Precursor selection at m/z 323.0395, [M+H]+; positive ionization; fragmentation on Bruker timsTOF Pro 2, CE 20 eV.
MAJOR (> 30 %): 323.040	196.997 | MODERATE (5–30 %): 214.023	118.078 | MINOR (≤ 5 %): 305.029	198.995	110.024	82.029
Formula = C14H15BrN2O2
Smiles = Cc1c(Br)cccc1CCNC(=O)Cc1ccon1
